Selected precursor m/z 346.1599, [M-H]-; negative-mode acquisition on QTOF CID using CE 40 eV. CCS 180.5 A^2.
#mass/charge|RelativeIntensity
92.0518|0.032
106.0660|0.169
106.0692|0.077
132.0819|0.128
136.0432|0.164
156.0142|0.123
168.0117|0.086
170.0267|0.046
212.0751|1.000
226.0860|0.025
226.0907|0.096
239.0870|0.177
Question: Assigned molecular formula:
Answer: C18H25N3O2S
Question: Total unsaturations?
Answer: 8
Question: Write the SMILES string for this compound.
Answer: CC(NCc1ccccc1S(=O)(=O)NC(C)(C)C)c1cccnc1
